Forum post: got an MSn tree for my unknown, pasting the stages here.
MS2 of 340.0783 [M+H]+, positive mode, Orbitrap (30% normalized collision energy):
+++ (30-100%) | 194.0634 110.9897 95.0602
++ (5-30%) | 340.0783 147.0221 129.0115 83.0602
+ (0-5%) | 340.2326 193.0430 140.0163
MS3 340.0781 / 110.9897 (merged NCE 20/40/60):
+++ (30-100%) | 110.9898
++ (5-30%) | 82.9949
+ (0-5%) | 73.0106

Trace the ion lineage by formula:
C14H18N3O3S2+, minus C9H15N3O2S gives C5H3OS+
1. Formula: C14H17N3O3S2
2. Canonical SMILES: Cn1ccnc1S(=O)(=O)C1CCN(C(=O)c2ccsc2)CC1
